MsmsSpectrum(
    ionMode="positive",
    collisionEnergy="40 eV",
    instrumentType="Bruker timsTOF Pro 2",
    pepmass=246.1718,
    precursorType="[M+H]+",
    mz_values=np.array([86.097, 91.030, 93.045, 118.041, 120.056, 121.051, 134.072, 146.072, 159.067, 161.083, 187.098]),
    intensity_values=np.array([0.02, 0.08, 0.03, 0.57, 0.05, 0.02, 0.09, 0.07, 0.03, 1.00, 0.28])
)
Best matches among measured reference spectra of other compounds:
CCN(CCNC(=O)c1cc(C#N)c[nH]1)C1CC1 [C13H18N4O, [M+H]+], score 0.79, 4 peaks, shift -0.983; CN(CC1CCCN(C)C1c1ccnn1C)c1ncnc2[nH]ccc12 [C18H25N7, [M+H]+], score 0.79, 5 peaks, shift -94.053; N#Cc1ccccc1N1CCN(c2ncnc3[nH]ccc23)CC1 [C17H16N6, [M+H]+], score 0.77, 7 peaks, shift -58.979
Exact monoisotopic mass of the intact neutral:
245.1640
What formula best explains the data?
C13H19N5
Which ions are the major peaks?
187.098 C10H11N4+, 161.083 C8H9N4+, 146.072 C8H8N3+, 134.072 C7H8N3+, 120.056 C6H6N3+, 118.041 C6H4N3+, 93.045 C5H5N2+, 91.030 C5H3N2+
Groups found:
tertiary amine, nitrile, piperazine, pyrimidine
Which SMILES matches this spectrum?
Cc1nc(C#N)cc(N2CCN(C(C)C)CC2)n1
